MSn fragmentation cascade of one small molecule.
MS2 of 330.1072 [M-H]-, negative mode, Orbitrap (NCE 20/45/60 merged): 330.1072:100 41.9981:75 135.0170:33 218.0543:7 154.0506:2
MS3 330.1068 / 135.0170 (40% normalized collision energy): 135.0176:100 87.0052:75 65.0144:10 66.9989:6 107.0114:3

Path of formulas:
C14H15F3N3O3-, minus C10H13NO3 gives C4H2F3N2-
1. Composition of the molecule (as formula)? C14H16F3N3O3
2. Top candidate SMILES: C1CC(CNC(=O)c2cc(C(F)(F)F)nn2C2CC2)(C(=O)O)C1
